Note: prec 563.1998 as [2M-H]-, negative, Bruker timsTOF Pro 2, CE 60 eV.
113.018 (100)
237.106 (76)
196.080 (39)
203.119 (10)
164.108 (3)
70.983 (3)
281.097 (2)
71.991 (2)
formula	C13H18N2O3S
precursor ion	C26H35N4O6S2-
fragments	237.106 C12H17N2OS-; 113.018 C4H5N2S-
rdbe	6
smiles	c1sc(CNC(=O)C2CCCC(C)C2)nc1C(=O)O
